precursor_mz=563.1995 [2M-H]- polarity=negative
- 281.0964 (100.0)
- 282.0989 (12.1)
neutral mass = 282.1038
formula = C13H18N2O3S
fragments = 281.0964 C13H17N2O3S-
instrument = Bruker timsTOF Pro 2
collision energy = 20 eV
ccs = 227.6
